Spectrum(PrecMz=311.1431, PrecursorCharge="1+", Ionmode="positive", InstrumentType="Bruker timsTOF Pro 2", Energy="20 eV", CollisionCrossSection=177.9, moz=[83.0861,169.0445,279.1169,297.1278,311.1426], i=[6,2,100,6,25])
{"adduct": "[M+H]+", "formula": "C15H22N2O3S", "smiles": "COC(=O)c1nc(NC(=O)C2(C)CCCC2)sc1C(C)C", "name": "methyl 2-(1-methylcyclopentaneamido)-5-(propan-2-yl)-1,3-thiazole-4-carboxylate"}
